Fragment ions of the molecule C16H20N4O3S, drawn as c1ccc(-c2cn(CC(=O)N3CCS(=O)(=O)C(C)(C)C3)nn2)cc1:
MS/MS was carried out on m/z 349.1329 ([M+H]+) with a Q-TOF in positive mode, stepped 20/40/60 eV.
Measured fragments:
81.0702=0.079  82.0653=0.097  84.0809=0.109  98.0969=0.261  103.0543=0.094  126.0921=0.125  130.0656=0.300  162.0589=0.326  176.0745=0.120  204.0697=0.276  321.1277=0.104  349.1338=1.000
Collision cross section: 185.9
